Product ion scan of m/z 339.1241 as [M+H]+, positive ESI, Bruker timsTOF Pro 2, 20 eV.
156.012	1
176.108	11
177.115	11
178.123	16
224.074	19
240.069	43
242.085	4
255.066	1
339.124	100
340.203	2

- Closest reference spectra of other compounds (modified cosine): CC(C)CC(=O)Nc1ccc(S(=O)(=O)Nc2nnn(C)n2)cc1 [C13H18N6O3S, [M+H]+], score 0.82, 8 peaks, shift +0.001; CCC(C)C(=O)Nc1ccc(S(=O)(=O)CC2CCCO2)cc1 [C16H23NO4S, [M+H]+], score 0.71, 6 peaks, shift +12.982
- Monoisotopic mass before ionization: 338.1161
- Which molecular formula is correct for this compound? C13H18N6O3S
- Which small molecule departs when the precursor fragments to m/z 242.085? C2H3N5
- Does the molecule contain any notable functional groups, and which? amide, sulfonamide, benzene ring
- What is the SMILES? Cn1nnc(NS(=O)(=O)c2ccc(NC(=O)C(C)(C)C)cc2)n1
